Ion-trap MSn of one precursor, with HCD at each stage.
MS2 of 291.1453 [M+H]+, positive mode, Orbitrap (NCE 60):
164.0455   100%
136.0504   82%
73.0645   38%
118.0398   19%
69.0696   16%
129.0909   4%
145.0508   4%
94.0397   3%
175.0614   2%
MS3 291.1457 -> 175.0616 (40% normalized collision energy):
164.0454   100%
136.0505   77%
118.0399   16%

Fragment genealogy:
C14H19N4O3+ -(C6H12O2)-> C8H7N4O+
1. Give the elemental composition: C14H18N4O3
2. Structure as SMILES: COC(=O)C(C)(C)CCNC(=O)c1ccnc2nc[nH]c12
